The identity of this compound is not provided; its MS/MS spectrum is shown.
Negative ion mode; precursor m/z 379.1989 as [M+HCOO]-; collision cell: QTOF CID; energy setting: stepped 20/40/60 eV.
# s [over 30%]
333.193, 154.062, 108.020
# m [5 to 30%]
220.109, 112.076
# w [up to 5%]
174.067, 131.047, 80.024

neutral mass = 334.2005
precursor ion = C18H27N4O5-
fragments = 333.193 C17H25N4O3-; 220.109 C11H14N3O2-; 174.067 C9H8N3O-; 154.062 C6H8N3O2-; 112.076 C6H10NO-; 108.020 C4H2N3O-; 80.024 C3H2N3-
neutral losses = CH2O2 (formic acid from the adduct) to 333.193
formula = C17H26N4O3
rdbe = 7
groups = ester, amide, piperidine, imidazole
smiles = CCOC(=O)c1ncn(C2CCN(C(=O)C3CC3CC)CC2)c1N
